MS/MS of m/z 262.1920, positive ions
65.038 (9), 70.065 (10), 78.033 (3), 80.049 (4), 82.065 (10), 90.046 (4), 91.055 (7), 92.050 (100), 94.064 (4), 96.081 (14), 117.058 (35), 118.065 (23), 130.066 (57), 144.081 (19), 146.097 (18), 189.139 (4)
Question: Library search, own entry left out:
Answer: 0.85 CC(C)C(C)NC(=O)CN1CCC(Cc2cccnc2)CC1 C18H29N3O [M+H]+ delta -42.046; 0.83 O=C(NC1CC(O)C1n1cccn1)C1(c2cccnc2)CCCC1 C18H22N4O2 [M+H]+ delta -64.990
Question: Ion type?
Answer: [M+H]+
Question: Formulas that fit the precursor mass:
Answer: C12H24FN3O2 (-2.0 ppm), C15H23N3O (+2.3 ppm), C14H28ClNO (-4.7 ppm); 5 CHNOPSFCl formulas within 10 ppm
Question: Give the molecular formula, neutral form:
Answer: C15H23N3O
Question: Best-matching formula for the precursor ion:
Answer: C15H24N3O+
Question: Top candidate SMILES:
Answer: CN(C)C(=O)CN1CCC(Cc2cccnc2)CC1
Question: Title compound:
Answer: N,N-dimethyl-2-{4-[(pyridin-3-yl)methyl]piperidin-1-yl}acetamide
Question: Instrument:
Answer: Bruker timsTOF Pro 2
Question: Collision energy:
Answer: 60 eV
Question: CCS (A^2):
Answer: 168.3
